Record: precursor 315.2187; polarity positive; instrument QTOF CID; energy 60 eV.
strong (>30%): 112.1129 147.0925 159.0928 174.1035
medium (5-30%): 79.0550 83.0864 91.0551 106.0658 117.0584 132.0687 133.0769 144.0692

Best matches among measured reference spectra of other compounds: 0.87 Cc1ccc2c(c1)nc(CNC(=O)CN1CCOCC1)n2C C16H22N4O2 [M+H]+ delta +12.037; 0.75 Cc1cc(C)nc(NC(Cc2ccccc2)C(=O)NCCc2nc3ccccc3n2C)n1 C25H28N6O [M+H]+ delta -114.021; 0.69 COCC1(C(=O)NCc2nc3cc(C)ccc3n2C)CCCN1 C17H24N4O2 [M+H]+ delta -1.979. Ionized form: [M+H]+. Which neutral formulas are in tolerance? C15H27FN4O2 (-1.2 ppm), C18H26N4O (+2.4 ppm), C18H34S2 (+3.9 ppm); 13 CHNOPSFCl formulas within 10 ppm. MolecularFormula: C18H26N4O. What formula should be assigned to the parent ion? C18H27N4O+. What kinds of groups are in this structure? amide, tertiary amine, benzene ring, pyrrolidine, imidazole. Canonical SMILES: Cc1ccc2c(c1)nc(CNC(=O)CN1CCC(C)(C)C1)n2C.
